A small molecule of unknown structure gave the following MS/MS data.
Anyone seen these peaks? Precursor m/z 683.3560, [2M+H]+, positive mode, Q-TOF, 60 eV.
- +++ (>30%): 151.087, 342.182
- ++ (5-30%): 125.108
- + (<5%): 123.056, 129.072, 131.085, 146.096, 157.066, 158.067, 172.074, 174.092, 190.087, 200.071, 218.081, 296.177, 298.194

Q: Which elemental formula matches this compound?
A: C19H23N3O3
Q: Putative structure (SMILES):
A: CCn1nc(C)c(C(=O)N2CCC(C(=O)O)(c3ccccc3)C2)c1C
